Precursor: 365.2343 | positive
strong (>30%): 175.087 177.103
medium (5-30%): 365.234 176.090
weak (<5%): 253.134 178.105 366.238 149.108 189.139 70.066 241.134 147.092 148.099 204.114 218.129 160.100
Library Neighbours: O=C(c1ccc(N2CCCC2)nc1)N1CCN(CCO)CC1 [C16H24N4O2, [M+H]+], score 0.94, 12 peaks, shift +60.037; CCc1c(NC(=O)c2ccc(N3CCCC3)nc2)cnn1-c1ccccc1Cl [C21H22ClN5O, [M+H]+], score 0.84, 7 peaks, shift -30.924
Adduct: [M+H]+
Formula: C22H28N4O
Precursor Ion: C22H29N4O+
Diagnostic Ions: 70.066 = pyrrolinium (proline/pyrrolidine immonium)
Smiles: C1CN(C(=O)c2ccc(N3CCCC3)nc2)C(CC)CN1c1ccccc1
Instrument: Bruker timsTOF Pro 2
Collision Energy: 40 eV
Ccs: 199.2
